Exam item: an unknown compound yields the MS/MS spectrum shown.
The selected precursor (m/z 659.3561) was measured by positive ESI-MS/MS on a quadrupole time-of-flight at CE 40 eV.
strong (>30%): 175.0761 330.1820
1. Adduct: [2M+H]+
2. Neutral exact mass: 329.1739
3. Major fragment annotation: 330.1820 C18H24N3O3+, 175.0761 C11H11O2+
4. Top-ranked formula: C18H23N3O3
5. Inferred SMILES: COc1ccc(C(=O)N2CCC3C(C2)NC(=O)N3C)cc1C1CC1
